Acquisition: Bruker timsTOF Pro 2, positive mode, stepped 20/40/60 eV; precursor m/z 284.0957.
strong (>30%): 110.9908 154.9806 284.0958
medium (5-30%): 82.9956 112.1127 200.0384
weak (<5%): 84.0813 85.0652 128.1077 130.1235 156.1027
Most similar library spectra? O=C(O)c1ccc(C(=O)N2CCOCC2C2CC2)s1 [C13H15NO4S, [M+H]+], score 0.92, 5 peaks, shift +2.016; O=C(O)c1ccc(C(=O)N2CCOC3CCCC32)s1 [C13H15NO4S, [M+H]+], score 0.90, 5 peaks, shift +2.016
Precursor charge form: [M+H]+
Which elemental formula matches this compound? C13H17NO4S
How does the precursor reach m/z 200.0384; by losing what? C5H8O
Which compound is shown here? 5-{ethyl[(oxolan-2-yl)methyl]carbamoyl}thiophene-2-carboxylic acid
Tentative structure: CCN(CC1CCCO1)C(=O)c1ccc(C(=O)O)s1
